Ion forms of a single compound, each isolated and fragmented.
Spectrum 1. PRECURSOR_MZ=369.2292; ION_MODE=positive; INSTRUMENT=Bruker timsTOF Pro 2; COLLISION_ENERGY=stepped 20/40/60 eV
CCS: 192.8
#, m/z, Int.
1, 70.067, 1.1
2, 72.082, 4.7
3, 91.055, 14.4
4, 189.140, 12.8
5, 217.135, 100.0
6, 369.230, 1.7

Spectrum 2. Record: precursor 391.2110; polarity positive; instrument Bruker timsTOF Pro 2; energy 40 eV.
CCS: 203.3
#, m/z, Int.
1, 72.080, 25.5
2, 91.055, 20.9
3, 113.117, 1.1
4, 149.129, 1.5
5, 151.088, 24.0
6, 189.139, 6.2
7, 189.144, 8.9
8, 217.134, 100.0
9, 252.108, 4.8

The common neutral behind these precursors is 368.2219 from 369.2292 as [M+H]+; 368.2218 from 391.2110 as [M+Na]+.
- Best-fit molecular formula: C21H28N4O2
- Main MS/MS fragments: from the [M+Na]+ precursor, 217.134 C13H17N2O+, 189.139 C12H17N2+, 151.088 C8H11N2O+, 91.055 C7H7+, 72.080 C4H10N+
- What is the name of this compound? 1-benzyl-3-{[(5-cyclohexyl-1,2,4-oxadiazol-3-yl)methyl](methyl)amino}pyrrolidin-2-one
- Enter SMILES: C(c1noc(C2CCCCC2)n1)N(C)C1CCN(Cc2ccccc2)C1=O
